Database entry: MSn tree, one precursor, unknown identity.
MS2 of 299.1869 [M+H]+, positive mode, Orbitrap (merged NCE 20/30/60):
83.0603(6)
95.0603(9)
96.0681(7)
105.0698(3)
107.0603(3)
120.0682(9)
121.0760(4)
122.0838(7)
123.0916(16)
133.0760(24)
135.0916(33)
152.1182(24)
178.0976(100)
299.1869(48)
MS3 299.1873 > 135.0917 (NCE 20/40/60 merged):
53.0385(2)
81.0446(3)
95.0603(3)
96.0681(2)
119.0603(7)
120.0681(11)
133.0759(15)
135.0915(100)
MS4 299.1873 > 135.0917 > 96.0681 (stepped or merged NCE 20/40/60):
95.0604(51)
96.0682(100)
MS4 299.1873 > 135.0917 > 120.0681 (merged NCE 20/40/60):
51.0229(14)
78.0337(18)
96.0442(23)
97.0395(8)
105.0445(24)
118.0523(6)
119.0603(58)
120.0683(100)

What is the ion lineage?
C17H23N4O+ -(C9H12N2O)-> C8H11N2+ -(C3H3)-> C5H8N2+
C17H23N4O+ -(C9H12N2O)-> C8H11N2+ -(CH3)-> C7H8N2+
Formula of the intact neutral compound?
C17H22N4O
Output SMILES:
Cn1ccnc1C1CCN(C(=O)NCCc2ccccc2)C1
